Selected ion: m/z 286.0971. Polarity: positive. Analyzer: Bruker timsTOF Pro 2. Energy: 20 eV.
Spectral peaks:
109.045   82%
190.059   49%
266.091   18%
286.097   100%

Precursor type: [M+H]+
Q: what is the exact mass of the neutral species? 285.0889
Best-fit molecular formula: C13H11F4N3
Can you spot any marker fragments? 109.045 = fluorobenzyl
Assigned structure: Cc1cc(C(F)(F)F)nc(NCc2ccc(F)cc2)n1
